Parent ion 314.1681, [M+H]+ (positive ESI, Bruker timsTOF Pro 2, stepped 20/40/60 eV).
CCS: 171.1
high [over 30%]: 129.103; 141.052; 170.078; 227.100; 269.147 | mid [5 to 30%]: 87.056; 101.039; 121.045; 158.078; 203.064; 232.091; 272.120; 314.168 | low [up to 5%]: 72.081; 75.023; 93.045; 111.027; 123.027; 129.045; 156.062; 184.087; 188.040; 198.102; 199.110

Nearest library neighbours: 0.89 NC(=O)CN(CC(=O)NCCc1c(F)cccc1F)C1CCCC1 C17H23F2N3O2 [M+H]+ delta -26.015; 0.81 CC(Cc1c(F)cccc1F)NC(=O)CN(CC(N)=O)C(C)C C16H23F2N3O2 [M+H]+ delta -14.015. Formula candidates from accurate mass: C15H21F2N3O2 (+2.0 ppm), C8H18F3N9O (+7.0 ppm), C17H28ClNS (-7.3 ppm), C14H23N3O5 (-9.4 ppm); 26 CHNOPSFCl formulas within 10 ppm. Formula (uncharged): C15H21F2N3O2. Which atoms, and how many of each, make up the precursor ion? C15H22F2N3O2+. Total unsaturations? 6. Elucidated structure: CC(C)N(CC(N)=O)CC(=O)NCCc1c(F)cccc1F.
